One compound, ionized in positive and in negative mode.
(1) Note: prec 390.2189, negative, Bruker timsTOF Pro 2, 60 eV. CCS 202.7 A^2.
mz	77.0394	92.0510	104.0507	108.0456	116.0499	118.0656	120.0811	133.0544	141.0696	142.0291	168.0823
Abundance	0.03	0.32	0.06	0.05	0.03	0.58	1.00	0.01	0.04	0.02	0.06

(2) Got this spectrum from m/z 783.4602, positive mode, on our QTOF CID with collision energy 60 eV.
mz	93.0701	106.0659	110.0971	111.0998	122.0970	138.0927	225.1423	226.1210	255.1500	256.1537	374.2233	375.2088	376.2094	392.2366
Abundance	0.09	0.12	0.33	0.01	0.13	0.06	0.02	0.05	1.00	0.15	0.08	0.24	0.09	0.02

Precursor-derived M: 391.2262 from 390.2189 as [M-H]-; 391.2265 from 783.4602 as [2M+H]+.
{"formula": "C24H29N3O2", "fragments": "from the [2M+H]+ precursor, 255.1500 C16H19N2O+; 122.0970 C8H12N+; 110.0971 C7H12N+; 106.0659 C7H8N+; 93.0701 C7H9+", "smiles": "CCN(C(=O)Cc1ccc(NC(=O)C2(N)CC3(CCC3)C2)cc1)c1ccccc1", "name": "2-amino-N-(4-{[ethyl(phenyl)carbamoyl]methyl}phenyl)spiro[3.3]heptane-2-carboxamide"}
